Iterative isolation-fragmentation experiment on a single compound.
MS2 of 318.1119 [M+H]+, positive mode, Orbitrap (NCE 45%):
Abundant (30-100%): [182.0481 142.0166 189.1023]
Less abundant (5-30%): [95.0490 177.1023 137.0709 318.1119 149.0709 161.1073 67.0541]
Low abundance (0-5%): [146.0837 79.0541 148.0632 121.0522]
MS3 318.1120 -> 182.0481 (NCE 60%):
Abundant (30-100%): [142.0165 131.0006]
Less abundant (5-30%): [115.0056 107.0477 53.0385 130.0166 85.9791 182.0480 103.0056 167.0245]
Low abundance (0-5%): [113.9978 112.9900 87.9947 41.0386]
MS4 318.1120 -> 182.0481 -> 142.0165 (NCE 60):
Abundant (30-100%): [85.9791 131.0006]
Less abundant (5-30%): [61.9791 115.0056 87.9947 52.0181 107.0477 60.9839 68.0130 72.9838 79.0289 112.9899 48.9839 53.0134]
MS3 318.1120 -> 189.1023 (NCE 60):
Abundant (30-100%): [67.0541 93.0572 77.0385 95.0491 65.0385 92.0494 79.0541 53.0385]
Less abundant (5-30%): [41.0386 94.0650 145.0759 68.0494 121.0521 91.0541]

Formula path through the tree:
C15H17ClN5O+ -(C7H8N2O)-> C8H9ClN3+ -(C3H4)-> C5H5ClN3+
C15H17ClN5O+ -(C4H4ClN3)-> C11H13N2O+
Question: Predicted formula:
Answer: C15H16ClN5O
Question: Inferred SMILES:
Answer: O=c1ccc(C2CC2)nn1CC1CN(c2ncc(Cl)cn2)C1
Question: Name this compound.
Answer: 2-{[1-(5-chloropyrimidin-2-yl)azetidin-3-yl]methyl}-6-cyclopropyl-2,3-dihydropyridazin-3-one
